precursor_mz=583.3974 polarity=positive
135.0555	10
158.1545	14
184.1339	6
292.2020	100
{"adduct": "[2M+H]+", "formula": "C16H25N3O2", "fragments": "292.2020 C16H26N3O2+, 158.1545 C9H20NO+, 135.0555 C7H7N2O+", "rdbe": "6", "smiles": "O=C(Nc1ccncc1C)N(CCC)CC1CCCCO1", "instrument": "Bruker timsTOF Pro 2", "collision_energy": "40 eV", "ccs": "264.5"}
